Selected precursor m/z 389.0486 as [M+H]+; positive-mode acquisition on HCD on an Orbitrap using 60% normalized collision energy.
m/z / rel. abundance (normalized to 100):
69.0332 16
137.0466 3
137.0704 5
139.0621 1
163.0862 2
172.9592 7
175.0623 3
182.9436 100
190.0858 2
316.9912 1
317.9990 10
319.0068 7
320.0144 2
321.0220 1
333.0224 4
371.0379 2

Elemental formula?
C18H17BrN2O3
Structural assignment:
COc1cc(NC(=O)c2cccc(Br)c2)ccc1N1CCCC1=O
